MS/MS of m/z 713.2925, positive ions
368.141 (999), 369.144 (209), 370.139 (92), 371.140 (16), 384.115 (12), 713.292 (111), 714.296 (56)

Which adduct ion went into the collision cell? [2M+Na]+
Based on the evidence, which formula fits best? C18H23N3O2S
Which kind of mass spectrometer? Bruker timsTOF Pro 2
Energy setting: 20 eV
Collision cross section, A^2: 275.2
